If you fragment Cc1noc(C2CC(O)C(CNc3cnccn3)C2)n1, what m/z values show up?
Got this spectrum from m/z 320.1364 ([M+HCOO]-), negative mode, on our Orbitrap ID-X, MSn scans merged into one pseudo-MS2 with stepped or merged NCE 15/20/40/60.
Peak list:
mz=40.0191 | height=3 | annotation=C2H2N-
mz=41.0144 | height=3 | annotation=CHN2-
mz=41.9983 | height=17
mz=44.9977 | height=23
mz=67.0301 | height=5 | annotation=C3H3N2-
mz=94.0410 | height=100 | annotation=C4H4N3-
mz=111.0565 | height=2 | annotation=C5H7N2O-
mz=139.0514 | height=5 | annotation=C6H7N2O2-
mz=161.0721 | height=4 | annotation=C9H9N2O-
mz=179.0826 | height=17 | annotation=C9H11N2O2-
mz=187.0990 | height=3
mz=274.1310 | height=68 | annotation=C13H16N5O2-
